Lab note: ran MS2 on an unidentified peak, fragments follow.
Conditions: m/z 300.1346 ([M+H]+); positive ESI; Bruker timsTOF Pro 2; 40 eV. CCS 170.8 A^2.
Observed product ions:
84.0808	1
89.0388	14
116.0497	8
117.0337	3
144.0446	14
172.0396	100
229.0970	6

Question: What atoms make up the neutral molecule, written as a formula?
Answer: C16H17N3O3
Question: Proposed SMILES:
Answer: C1(C)C(=O)NCCCN1C(=O)c1ccc(-c2cnco2)cc1
